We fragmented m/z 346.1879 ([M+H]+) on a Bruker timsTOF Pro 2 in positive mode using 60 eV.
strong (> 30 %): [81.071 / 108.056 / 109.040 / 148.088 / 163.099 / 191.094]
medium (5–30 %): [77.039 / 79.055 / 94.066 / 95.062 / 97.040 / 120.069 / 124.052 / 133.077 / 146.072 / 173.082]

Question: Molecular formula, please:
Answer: C17H23N5O3
Question: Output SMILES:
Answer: Cn1cnc(-c2nnc(C3(C)CN(C(=O)C4CCC(C)(C)O4)C3)o2)c1
